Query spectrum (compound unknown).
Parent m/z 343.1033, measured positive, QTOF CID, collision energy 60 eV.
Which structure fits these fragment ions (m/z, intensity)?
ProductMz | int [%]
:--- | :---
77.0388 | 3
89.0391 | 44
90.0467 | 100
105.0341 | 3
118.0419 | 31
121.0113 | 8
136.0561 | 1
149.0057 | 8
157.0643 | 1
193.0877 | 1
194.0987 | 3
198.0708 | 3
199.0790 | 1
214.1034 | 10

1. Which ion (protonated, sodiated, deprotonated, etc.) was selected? [M+H]+
2. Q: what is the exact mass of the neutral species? 342.0951
3. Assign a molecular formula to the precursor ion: C17H16FN4OS+
4. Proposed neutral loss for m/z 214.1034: C3H3N3OS
5. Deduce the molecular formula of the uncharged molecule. C17H15FN4OS
6. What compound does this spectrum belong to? N-(2-fluoro-4-methylphenyl)-4-[(4H-1,2,4-triazol-3-ylsulfanyl)methyl]benzamide
7. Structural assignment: Cc1ccc(NC(=O)c2ccc(CSc3nnc[nH]3)cc2)c(F)c1
